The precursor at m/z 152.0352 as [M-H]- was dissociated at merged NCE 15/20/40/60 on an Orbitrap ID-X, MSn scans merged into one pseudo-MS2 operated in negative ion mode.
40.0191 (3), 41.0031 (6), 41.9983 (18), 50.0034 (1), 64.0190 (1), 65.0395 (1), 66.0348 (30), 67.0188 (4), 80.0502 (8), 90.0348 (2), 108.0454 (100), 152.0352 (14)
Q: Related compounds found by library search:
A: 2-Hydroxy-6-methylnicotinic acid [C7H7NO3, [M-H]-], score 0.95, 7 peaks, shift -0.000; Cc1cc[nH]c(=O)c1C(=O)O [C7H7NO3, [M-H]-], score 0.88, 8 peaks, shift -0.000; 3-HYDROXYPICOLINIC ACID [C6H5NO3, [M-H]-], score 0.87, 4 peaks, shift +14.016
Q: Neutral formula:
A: C7H7NO3
Q: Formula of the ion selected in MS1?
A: C7H6NO3-
Q: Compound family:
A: Pyridines and derivatives
Q: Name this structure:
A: 2-Hydroxy-6-methylisonicotinic acid
Q: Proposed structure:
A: Cc1cc(C(=O)O)cc(=O)[nH]1
